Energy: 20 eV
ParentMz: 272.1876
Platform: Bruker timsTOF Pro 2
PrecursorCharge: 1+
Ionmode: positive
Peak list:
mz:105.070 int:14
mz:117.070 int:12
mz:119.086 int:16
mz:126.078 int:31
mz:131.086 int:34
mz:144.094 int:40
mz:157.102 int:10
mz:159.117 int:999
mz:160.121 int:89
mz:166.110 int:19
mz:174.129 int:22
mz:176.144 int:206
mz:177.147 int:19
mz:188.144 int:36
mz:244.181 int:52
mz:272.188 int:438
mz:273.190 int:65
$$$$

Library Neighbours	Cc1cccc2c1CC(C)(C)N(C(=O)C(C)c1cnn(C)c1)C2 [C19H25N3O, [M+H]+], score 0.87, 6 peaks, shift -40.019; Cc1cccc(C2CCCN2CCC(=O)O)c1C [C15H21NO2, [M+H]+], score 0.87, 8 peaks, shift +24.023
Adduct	[M+H]+
Candidate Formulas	C15H21N5 (+2.3 ppm), C14H26ClN3 (-4.4 ppm), C14H25NO4 (+7.2 ppm); 5 CHNOPSFCl formulas within 10 ppm
Formula	C15H21N5
Precursor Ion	C15H22N5+
Fragments	176.144 C12H18N+; 159.117 C12H15+; 144.094 C11H12+
Smiles	Cc1cccc(C2CCCN2Cc2nnn(C)n2)c1C
Name	5-{[2-(2,3-dimethylphenyl)pyrrolidin-1-yl]methyl}-2-methyl-2H-1,2,3,4-tetrazole
